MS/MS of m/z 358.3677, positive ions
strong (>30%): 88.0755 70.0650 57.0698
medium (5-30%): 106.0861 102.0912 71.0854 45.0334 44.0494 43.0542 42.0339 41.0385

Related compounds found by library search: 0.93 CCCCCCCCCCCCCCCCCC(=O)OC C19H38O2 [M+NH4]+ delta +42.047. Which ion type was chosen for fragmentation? [M+H]+. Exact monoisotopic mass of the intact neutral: 357.3607. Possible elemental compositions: C22H47NO2 (-0.7 ppm). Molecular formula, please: C22H47NO2. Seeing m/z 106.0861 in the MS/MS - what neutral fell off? C18H36. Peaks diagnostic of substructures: 57.0698 = butyl cation. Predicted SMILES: CCCCCCCCCCCCCCCCCCN(CCO)CCO. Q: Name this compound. Stearyldiethanolamine. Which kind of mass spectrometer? Orbitrap ID-X. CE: NCE 60.
